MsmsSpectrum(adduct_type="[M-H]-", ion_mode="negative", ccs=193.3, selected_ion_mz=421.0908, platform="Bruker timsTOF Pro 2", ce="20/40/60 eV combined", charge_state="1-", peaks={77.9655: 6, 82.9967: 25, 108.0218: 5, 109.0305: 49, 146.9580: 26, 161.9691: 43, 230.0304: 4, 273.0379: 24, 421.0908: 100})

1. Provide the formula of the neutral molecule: C19H22N2O5S2
2. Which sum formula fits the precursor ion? C19H21N2O5S2-
3. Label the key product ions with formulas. 161.9691 C4H4NO2S2-; 146.9580 C4H3O2S2-; 109.0305 C6H5O2-; 82.9967 C4H3S-; 77.9655 NO2S-
4. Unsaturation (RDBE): 10
5. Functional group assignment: amide, sulfonamide, benzene ring, piperidine, thiophene
6. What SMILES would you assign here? O=C(NCC1COc2ccccc2O1)C1CCN(S(=O)(=O)c2cccs2)CC1
